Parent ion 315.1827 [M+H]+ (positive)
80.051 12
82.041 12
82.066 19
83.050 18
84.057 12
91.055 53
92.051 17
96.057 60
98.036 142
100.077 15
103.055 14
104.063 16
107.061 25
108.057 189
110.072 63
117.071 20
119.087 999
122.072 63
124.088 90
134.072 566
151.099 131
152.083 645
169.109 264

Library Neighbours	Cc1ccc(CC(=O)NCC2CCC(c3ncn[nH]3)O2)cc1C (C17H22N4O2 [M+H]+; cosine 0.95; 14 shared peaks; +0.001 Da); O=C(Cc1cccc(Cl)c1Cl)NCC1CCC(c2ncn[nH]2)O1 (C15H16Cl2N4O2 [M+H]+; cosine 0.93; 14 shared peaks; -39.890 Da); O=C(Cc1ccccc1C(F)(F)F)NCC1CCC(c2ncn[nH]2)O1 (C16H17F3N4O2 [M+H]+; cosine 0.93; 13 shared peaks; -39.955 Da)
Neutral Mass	314.1743
Formula	C17H22N4O2
Fragments	169.109 C7H13N4O+; 152.083 C7H10N3O+; 134.072 C7H8N3+; 119.087 C9H11+; 108.057 C5H6N3+
Rdbe	9
Smiles	Cc1ccc(C)c(CC(=O)NCC2CCC(c3ncn[nH]3)O2)c1
Instrument	Bruker timsTOF Pro 2
Collision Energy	40 eV
Ccs	178.6
